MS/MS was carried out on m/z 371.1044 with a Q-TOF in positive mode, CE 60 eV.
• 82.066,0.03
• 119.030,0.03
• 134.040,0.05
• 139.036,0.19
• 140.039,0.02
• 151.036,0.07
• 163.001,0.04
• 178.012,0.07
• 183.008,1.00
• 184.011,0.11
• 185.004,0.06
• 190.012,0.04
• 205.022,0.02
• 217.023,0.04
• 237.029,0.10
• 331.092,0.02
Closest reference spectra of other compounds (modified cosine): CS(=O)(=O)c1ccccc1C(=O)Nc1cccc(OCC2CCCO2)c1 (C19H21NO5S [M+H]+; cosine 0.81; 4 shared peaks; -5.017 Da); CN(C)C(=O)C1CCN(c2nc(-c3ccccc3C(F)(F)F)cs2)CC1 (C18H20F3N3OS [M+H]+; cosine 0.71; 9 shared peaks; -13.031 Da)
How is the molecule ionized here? [M+H]+
Formula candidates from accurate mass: C17H17F3N2O2S (+2.3 ppm), C12H18N8O2S2 (-6.2 ppm), C10H18F4N2O8 (-7.6 ppm), C20H14N6S (-7.9 ppm), C11H16F2N4O8 (+9.5 ppm); 147 CHNOPSFCl formulas within 10 ppm
Suggest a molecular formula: C17H17F3N2O2S
Proposed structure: c1cccc(-c2csc(N3CCC(C(=O)OC)CC3)n2)c1C(F)(F)F
Name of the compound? methyl 1-{4-[2-(trifluoromethyl)phenyl]-1,3-thiazol-2-yl}piperidine-4-carboxylate
